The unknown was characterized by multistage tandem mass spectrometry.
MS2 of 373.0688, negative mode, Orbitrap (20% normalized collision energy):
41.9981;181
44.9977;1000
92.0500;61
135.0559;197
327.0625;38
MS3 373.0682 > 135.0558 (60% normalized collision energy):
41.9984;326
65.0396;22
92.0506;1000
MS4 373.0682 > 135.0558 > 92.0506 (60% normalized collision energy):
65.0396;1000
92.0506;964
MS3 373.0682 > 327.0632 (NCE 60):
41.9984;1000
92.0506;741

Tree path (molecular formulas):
C18H17N2O3S2- -(C11H10O2S2)-> C7H7N2O- -(CHNO)-> C6H6N-
C18H17N2O3S2- -(CH2O2)-> C17H15N2OS2-
Adduct	[M+HCOO]-
Formula	C17H16N2OS2
Smiles	O=C(NCCc1ccc(-c2cccs2)s1)Nc1ccccc1
